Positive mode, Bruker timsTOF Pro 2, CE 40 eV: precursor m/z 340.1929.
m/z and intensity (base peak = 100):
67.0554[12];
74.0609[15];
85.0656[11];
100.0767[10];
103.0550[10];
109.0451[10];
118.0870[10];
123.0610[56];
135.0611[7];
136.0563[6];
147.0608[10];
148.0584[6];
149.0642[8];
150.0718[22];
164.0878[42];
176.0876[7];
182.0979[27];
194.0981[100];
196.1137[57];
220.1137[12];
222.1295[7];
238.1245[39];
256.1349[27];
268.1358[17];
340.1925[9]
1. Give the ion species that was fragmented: [M+H]+
2. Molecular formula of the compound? C18H26FNO4
3. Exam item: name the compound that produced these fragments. 1-[2-(3-fluorophenyl)morpholin-4-yl]-3-(oxan-4-yloxy)propan-2-ol
4. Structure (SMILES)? OC(COC1CCOCC1)CN1CCOC(c2cccc(F)c2)C1
